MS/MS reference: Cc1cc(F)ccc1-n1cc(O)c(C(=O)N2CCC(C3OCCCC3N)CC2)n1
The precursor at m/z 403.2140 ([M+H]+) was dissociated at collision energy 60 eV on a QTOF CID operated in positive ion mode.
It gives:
ms2 = [(82.065,31),(109.045,20),(135.048,8),(136.056,48),(168.139,30),(185.165,8),(219.057,100)]
Ion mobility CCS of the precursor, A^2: 202.3
